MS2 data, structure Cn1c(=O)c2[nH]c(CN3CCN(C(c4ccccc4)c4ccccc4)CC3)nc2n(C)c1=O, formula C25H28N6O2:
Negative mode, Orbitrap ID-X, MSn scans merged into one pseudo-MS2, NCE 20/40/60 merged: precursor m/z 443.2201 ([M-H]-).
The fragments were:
over 30%: [41.9984 [CNO-]; 177.0417 [C7H5N4O2-]; 192.0650 [C8H8N4O2-]]
5 to 30%: [120.0203; 190.0495 [C8H6N4O2-]; 205.0729 [C9H9N4O2-]; 232.0837 [C10H10N5O2-]; 443.2189 [C25H27N6O2-]]
up to 5%: [105.0332; 148.0516]
